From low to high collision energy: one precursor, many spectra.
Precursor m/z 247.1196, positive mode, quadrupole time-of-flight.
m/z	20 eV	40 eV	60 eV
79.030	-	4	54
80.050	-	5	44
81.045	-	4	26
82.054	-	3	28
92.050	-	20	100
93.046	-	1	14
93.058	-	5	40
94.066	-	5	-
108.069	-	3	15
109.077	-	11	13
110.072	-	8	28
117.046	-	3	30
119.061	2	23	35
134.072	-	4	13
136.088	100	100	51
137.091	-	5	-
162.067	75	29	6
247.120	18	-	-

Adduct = [M+H]+
Formula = C12H14N4O2
Smiles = c1(C2CC2)ccc(NC(=O)NC(C#C)CO)nn1
